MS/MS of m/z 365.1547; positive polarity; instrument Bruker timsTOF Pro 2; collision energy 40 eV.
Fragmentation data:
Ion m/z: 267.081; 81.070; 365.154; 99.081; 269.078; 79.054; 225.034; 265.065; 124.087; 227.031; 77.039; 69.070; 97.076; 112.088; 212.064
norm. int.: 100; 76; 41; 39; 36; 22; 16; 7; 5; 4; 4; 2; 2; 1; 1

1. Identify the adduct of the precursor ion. [M+H]+
2. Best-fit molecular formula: C18H22ClFN4O
3. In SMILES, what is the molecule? Fc1cc(Cl)ccc1-c1nnc(N2CCCC2)n1CC1CCCCO1
